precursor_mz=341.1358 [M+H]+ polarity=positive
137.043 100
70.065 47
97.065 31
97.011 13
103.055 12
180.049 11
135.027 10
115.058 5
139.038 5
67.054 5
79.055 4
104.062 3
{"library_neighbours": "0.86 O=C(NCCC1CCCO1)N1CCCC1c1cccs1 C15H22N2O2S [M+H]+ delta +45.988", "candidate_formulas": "C16H24N2O2S2 (+1.8 ppm), C15H29ClO2S2 (-3.6 ppm), C18H25ClO2S (+6.3 ppm), C10H20F4N2O6 (+8.2 ppm), C13H20N6O3S (-9.5 ppm); 65 CHNOPSFCl formulas within 10 ppm", "formula": "C16H24N2O2S2", "precursor_ion": "C16H25N2O2S2+", "fragments": "180.049 C9H10NOS+; 137.043 C8H9S+; 97.065 C6H9O+; 97.011 C5H5S+; 70.065 C4H8N+", "diagnostic_ions": "70.065 = pyrrolinium (proline/pyrrolidine immonium)", "groups": "urea, thioether, pyrrolidine, thiophene", "smiles": "CSC1(CNC(=O)N2CCCC2c2cccs2)CCOCC1", "instrument": "Bruker timsTOF Pro 2", "collision_energy": "40 eV", "ccs": "173.8"}
